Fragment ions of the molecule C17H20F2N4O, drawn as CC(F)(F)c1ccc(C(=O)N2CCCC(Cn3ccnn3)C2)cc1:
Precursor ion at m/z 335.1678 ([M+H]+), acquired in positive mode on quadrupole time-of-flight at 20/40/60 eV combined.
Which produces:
faint [<5%]: 75.023 [C6H3+] 129.045 295.155 [C17H19N4O+]. moderate [5-30%]: 91.055 101.039 121.045 [C8H6F+] 141.051 [C8H7F2+] 266.135 [C15H18F2NO+] 287.156. intense [>30%]: 149.040 [C9H6FO+] 169.046 [C9H7F2O+] 246.129 [C15H17FNO+] 315.162 [C17H20FN4O+].
Collision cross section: 180.9
